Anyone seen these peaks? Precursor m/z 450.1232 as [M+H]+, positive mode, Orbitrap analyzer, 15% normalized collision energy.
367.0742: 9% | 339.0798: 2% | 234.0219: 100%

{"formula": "C22H19N5O4S", "smiles": "Cc1cc(NC(=O)c2ccco2)sc1C(=O)NC(C(=O)Nc1cn[nH]c1)c1ccccc1"}
